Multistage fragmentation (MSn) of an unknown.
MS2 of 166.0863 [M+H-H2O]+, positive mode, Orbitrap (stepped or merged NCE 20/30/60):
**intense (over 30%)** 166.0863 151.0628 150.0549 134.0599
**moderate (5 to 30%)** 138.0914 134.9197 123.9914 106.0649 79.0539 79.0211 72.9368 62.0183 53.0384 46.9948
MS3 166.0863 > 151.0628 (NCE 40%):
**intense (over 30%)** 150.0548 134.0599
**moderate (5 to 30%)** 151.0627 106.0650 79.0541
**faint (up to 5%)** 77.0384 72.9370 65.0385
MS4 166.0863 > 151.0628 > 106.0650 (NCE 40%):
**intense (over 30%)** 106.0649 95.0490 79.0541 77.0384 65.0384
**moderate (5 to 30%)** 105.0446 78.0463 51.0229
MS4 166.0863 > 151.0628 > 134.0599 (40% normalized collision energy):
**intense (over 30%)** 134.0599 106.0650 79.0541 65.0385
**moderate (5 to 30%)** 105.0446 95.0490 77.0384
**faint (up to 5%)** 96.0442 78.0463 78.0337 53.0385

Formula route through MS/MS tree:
C9H12NO2+ -(CH3)-> C8H9NO2+ -(CHO2)-> C7H8N+
C9H12NO2+ -(CH3)-> C8H9NO2+ -(HO)-> C8H8NO+
1. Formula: C9H13NO3
2. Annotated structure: O=C(O)C1(C(=O)NC2CC2)CCC1
